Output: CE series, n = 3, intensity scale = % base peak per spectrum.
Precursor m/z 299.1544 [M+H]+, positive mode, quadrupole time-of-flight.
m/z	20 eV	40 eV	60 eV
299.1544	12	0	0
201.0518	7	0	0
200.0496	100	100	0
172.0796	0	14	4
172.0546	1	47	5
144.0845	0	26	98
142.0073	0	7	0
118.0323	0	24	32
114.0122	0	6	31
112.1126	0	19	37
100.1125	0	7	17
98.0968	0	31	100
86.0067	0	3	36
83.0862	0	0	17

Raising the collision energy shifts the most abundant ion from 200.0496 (C7H10N3O2S+) to 98.0968 (C6H12N+).
Q: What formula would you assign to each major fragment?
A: 200.0496 C7H10N3O2S+; 172.0796 C8H14NOS+; 172.0546 C6H10N3OS+; 144.0845 C7H14NS+; 118.0323 C4H8NOS+; 114.0122 C3H4N3S+; 112.1126 C7H14N+; 100.1125 C6H14N+
Q: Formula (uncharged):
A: C13H22N4O2S
Q: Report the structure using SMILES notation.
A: COCCn1cnnc1SCC(=O)N1CCCC(C)C1
Q: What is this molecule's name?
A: 2-{[4-(2-methoxyethyl)-4H-1,2,4-triazol-3-yl]sulfanyl}-1-(3-methylpiperidin-1-yl)ethan-1-one
